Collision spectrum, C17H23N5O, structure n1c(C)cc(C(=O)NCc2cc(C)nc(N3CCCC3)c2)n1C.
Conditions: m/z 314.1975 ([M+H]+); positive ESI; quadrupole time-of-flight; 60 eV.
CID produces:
>30%: m/z 123.0558 [C6H7N2O+] 147.0923 [C9H11N2+] 176.0823 [C9H10N3O+] 216.1138 [C12H14N3O+] 218.1293 [C12H16N3O+]
5-30%: m/z 104.0501 [C7H6N+] 106.0656 [C7H8N+] 119.0611 [C7H7N2+] 121.0788 134.0840 [C8H10N2+] 146.0851 [C9H10N2+] 147.0556 [C8H7N2O+] 174.1147 [C11H14N2+] 176.1311 [C11H16N2+] 190.1342 [C11H16N3+]
Collision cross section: 186.1
